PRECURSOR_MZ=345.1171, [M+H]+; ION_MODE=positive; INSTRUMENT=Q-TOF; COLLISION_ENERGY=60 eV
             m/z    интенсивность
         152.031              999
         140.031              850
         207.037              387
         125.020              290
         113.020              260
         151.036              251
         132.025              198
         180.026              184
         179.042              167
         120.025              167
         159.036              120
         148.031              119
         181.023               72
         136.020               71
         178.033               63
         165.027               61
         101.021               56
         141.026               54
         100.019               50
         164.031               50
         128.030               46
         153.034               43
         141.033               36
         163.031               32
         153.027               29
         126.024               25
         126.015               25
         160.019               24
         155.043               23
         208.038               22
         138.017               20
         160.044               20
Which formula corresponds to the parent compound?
C17H14F2N4O2
Which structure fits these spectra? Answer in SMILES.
COc1ncccc1N(C)C(=O)c1cnn(-c2ccc(F)cc2F)c1
